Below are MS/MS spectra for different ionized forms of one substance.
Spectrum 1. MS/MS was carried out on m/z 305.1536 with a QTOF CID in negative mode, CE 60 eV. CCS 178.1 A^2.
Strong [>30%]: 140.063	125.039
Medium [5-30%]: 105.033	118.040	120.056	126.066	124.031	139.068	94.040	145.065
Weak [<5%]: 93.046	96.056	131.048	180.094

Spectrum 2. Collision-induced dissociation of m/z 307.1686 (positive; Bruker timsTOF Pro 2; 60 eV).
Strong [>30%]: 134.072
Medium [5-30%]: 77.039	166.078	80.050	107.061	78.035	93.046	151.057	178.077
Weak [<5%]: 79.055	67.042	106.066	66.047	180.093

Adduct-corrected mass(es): 306.1609 from 305.1536 as [M-H]-, 306.1613 from 307.1686 as [M+H]+.
Based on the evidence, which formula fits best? C14H19FN6O. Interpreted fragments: from the [M+H]+ precursor, 178.077 C9H9FN3+, 166.078 C8H9FN3+, 134.072 C7H8N3+, 67.042 C4H5N+. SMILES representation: CCc1ncnc(NC2CCc3nc(COC)nn3C2)c1F.
